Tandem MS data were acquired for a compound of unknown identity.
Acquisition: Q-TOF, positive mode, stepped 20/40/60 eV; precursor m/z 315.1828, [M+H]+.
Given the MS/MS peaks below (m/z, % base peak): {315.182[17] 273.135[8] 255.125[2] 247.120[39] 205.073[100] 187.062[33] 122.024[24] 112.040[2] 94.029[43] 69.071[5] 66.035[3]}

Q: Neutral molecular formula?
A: C17H22N4O2
Q: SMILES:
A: O(c1cccc(C(=O)Nc2cnn(C(C)C3CC3)c2)n1)C(C)C
Q: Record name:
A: N-[1-(1-cyclopropylethyl)-1H-pyrazol-4-yl]-6-(propan-2-yloxy)pyridine-2-carboxamide
